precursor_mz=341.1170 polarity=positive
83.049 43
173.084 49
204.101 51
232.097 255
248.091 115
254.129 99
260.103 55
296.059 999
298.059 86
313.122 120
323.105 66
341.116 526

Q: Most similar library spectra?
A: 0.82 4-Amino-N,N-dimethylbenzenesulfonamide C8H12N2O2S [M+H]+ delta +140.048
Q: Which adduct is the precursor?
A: [M+H-H2O]+
Q: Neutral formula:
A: C15H22N2O6S
Q: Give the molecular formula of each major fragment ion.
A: 323.105 C15H19N2O4S+, 313.122 C14H21N2O4S+, 296.059 C13H14NO5S+, 248.091 C13H14NO4+, 232.097 C13H14NO3+
Q: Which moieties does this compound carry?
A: carboxylic acid, amide, phenol, sulfonamide, benzene ring
Q: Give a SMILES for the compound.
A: CN(C)S(=O)(=O)c1ccc(O)c(NC(=O)CC(C)(C)CC(=O)O)c1
Q: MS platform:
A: Bruker timsTOF Pro 2
Q: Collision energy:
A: 20 eV
Q: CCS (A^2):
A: 181.9
